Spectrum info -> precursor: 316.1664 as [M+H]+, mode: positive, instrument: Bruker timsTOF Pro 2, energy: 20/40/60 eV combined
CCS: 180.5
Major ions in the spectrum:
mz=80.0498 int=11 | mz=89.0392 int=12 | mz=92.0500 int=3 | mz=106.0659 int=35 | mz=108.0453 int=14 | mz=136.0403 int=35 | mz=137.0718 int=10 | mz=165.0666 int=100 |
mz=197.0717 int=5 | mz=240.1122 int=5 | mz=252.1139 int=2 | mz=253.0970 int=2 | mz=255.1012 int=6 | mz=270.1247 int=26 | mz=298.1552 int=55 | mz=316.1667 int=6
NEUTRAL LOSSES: H2O (water) to 298.1552
FORMULA: C17H21N3O3
GROUPS: amide; benzene ring
NAME: N-[4-(ethoxymethyl)phenyl]-2,5,6-trimethyl-3-oxo-2,3-dihydropyridazine-4-carboxamide
SMILES: CCOCc1ccc(NC(=O)c2c(C)c(C)nn(C)c2=O)cc1
